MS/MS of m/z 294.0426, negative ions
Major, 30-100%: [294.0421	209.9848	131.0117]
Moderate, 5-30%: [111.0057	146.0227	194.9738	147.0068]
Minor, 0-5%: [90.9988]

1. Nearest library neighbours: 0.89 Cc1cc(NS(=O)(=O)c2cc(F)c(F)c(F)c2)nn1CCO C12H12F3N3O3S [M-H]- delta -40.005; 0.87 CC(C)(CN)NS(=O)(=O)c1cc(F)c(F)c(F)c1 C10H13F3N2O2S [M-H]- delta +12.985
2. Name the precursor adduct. [M-H]-
3. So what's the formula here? C11H12F3NO3S
4. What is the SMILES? O=S(=O)(NCC(O)C1CC1)c1cc(F)c(F)c(F)c1
5. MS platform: Bruker timsTOF Pro 2
6. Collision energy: stepped 20/40/60 eV
7. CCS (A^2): 157.8
